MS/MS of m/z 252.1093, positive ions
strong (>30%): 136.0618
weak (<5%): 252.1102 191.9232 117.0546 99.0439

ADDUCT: [M+H]+
CANDIDATE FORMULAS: C10H13N5O3 (+0.7 ppm), C8H15F2N5S (+1.6 ppm), C10H21NO2S2 (+2.6 ppm), C7H14FN5O4 (-3.8 ppm)
FORMULA: C10H13N5O3
FRAGMENTS: 136.0618 C5H6N5+
INSTRUMENT: Orbitrap ID-X
COLLISION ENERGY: NCE 20%
